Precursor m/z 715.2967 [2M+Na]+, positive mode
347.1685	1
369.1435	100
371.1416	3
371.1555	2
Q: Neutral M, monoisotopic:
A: 346.1529
Q: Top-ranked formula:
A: C18H22N2O5
Q: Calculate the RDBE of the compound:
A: 9
Q: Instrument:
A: Bruker timsTOF Pro 2
Q: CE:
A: 20 eV
Q: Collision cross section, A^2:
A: 257.8
